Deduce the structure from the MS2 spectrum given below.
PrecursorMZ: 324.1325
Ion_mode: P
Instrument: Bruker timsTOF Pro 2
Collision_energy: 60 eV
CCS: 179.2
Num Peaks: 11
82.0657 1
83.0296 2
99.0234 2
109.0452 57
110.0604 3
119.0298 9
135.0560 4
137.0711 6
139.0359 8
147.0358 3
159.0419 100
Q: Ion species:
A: [M+H]+
Q: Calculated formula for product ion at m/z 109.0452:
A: C7H6F+
Q: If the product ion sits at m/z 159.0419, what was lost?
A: C8H11N3O
Q: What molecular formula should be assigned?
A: C16H16F3N3O
Q: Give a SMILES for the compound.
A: O=c1c2c(ncn1Cc1cccc(C(F)(F)F)c1)CCNCC2
